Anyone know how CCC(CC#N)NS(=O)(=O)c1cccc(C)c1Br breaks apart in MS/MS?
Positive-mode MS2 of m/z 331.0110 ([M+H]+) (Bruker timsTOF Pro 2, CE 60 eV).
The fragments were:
Abundant (over 30%): 89.0387 [C7H5+],90.0461 [C7H6+],168.9650 [C7H6Br+] | Less abundant (5 to 30%): 89.0357
